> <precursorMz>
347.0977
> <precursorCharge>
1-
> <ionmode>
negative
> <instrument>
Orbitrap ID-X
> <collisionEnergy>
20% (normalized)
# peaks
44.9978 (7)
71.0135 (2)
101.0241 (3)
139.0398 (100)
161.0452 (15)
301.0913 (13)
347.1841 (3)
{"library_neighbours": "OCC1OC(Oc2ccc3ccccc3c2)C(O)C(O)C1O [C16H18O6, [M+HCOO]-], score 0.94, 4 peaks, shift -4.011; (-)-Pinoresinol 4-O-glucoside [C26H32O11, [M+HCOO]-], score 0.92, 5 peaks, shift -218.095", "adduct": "[M+HCOO]-", "candidate_formulas": "C13H18O8 (-2.2 ppm), C10H10N10O2 (+2.2 ppm), C9H15ClN8O2 (-3.8 ppm); 23 CHNOPSFCl formulas within 5 ppm", "formula": "C13H18O8", "fragments": "301.0913 C13H17O8-; 161.0452 C6H9O5-; 139.0398 C7H7O3-", "neutral_losses": "CH2O2 (formic acid from the adduct) to 301.0913", "rdbe": "5", "class": "Organooxygen compounds / Carbohydrates and carbohydrate conjugates", "smiles": "COc1cc(O)cc(OC2OC(CO)C(O)C(O)C2O)c1", "name": "3-methoxy-5-hydroxyphenol-1-O-beta-d-glucopyranoside"}
